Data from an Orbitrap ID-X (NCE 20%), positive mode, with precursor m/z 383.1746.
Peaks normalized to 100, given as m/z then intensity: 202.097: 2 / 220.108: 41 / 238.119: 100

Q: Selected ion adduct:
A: [M+H]+
Q: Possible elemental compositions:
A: C17H26N4O4S (-0.4 ppm), C12H27ClN8O2S (+1.8 ppm), C10H23F5N8S (-3.5 ppm), C10H23FN10O3S (+3.6 ppm), C16H29F2N2O2PS (+4.7 ppm); 46 CHNOPSFCl formulas within 5 ppm
Q: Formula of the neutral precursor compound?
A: C17H26N4O4S
Q: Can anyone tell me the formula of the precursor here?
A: C17H27N4O4S+
Q: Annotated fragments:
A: 220.108 C11H14N3O2+
Q: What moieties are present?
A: amide; sulfonamide; pyrazole
Q: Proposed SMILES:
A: CC(=O)NCC1CCn2ncc(C(=O)NS(=O)(=O)C3CCCCC3)c2C1
